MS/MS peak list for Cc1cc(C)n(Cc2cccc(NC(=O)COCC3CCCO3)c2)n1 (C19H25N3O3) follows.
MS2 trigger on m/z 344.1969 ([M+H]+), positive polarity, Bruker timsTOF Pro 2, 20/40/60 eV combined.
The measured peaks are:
mass	int	ion
91.0550	7	C7H7+
93.0705	5	C7H9+
108.0815	10	C7H10N+
120.0816	42	C8H10N+
146.0974	4	C10H12N+
148.0766	13	C9H10NO+
166.0871	19	C9H12NO2+
344.1976	100	C19H26N3O3+
CCS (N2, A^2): 183.3
